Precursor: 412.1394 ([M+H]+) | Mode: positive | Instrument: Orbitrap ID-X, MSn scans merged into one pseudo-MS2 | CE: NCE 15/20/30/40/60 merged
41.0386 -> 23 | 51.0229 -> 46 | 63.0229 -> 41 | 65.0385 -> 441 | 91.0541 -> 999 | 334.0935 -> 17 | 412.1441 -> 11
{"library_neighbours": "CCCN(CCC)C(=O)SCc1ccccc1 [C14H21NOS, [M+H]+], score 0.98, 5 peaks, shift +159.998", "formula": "C22H21NO7", "smiles": "COc1cc(NC(=O)c2cc(=O)c(OCc3ccccc3)co2)cc(OC)c1OC"}
